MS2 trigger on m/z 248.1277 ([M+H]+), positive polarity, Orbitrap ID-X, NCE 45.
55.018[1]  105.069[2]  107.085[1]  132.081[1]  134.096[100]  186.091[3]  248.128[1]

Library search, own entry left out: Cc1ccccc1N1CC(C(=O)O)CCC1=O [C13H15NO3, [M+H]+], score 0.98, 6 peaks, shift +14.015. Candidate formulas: C12H19F2NS (-0.8 ppm), C14H17NO3 (-1.7 ppm), C8H18N5O2P (+2.5 ppm), C7H14FN7O2 (+4.5 ppm); 7 CHNOPSFCl formulas within 5 ppm. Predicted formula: C14H17NO3. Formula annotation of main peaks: 134.096 C9H12N+. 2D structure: Cc1ccc(N2CC(C(=O)O)CCC2=O)cc1C.
